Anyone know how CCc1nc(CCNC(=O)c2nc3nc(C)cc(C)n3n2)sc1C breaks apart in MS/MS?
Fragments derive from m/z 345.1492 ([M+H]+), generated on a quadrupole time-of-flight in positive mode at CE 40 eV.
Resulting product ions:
mz 139.0463; i 52 / mz 154.0689; i 999 / mz 175.0623; i 114 / mz 192.0885; i 30 / mz 197.0752; i 59
Ion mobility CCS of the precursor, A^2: 186.2
